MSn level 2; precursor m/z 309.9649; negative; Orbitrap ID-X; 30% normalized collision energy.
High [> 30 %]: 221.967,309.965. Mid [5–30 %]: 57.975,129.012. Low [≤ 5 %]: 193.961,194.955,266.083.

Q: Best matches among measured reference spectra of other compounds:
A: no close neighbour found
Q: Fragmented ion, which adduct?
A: [M-H]-
Q: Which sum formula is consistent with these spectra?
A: C11H10BrN3OS
Q: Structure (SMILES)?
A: CC1SC(NN=Cc2cccc(Br)c2)=NC1=O
